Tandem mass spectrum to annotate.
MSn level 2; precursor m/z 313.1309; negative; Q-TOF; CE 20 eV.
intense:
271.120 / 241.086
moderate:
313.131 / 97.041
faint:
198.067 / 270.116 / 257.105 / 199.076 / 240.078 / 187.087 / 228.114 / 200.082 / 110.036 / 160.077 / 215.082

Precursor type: [M-H]-
Best-fit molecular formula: C16H18N4O3
Structure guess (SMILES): Cc1cc(NC(=O)C(C)Nc2ccc3c(c2)NC(=O)CC3)no1
